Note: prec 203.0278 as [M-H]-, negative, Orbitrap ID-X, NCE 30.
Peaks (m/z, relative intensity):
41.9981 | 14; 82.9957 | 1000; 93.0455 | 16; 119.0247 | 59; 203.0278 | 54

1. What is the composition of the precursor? C10H7N2OS-
2. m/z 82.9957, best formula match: C4H3S-
3. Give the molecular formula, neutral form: C10H8N2OS
4. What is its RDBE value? 8
5. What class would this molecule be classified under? Thiophenes / Thiophene carboxylic acids and derivatives
6. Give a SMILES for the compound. O=C(Nc1cccnc1)c1cccs1
